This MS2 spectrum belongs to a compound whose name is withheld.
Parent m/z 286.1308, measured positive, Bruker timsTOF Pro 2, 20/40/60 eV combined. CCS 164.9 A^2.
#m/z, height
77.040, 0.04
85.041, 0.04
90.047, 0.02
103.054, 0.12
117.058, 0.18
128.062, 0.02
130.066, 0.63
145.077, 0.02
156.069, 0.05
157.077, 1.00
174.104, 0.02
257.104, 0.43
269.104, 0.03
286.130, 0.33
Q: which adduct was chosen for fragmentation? [M+H]+
What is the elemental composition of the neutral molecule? C14H15N5O2
Identify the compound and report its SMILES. O=C1NCC(C(=O)NCc2ccccc2-n2cccn2)N1
